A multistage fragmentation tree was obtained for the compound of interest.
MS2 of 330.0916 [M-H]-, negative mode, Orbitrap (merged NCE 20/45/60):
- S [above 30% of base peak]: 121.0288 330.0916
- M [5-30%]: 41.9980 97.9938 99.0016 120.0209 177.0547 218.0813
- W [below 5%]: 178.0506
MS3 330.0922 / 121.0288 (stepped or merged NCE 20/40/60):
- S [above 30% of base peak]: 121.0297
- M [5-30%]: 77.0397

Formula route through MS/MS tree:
C16H16N3O3S-, minus C9H11N3OS gives C7H5O2-
formula: C16H17N3O3S
smiles: COC(=O)c1ccc(C(=O)NC2CCN(c3nccs3)C2)cc1
